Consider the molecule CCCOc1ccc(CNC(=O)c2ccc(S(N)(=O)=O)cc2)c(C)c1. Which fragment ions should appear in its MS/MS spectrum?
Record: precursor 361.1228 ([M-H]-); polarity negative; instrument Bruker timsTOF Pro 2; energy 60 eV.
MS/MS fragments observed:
strong (>30%): 155.004 [C6H5NO2S-]
medium (5-30%): 92.050 [C6H6N-] 134.048 156.013 [C6H6NO2S-]
weak (<5%): 181.009 [C7H5N2O2S-]
CCS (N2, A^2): 203.9
